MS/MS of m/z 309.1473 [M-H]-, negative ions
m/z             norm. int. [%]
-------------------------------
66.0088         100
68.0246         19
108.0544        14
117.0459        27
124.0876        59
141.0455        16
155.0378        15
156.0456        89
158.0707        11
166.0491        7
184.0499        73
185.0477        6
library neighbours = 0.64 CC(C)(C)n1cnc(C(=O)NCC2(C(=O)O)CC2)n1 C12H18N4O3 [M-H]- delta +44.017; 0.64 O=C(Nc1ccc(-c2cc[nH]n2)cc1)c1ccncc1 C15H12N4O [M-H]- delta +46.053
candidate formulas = C16H18N6O (+1.2 ppm), C12H23FN2O6 (+1.8 ppm), C21H20F2 (+4.1 ppm), C12H24ClFN4O2 (-8.4 ppm); 31 CHNOPSFCl formulas within 10 ppm
formula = C16H18N6O
name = 1-tert-butyl-N-[2-(1H-pyrazol-3-yl)phenyl]-1H-1,2,4-triazole-3-carboxamide
smiles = CC(C)(C)n1cnc(C(=O)Nc2ccccc2-c2cc[nH]n2)n1
instrument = Bruker timsTOF Pro 2
collision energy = 60 eV
ccs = 197.3
